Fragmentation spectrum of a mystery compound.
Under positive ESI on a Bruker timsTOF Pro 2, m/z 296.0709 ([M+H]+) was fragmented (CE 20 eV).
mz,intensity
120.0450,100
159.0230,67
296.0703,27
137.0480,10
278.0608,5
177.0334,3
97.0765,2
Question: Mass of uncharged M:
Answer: 295.0627
Question: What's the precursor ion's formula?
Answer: C12H14N3O4S+
Question: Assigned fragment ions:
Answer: 278.0608 C12H12N3O3S+; 159.0230 C5H7N2O2S+; 137.0480 C7H7NO2+; 120.0450 C7H6NO+
Question: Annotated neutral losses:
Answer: H2O (water) to 278.0608
Question: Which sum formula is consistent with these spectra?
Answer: C12H13N3O4S
Question: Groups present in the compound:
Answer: carboxylic acid; aniline nitrogen; sulfonamide; benzene ring; imidazole
Question: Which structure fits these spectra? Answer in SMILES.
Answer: Cc1nc(S(=O)(=O)Nc2ccc(C(=O)O)cc2)cn1C
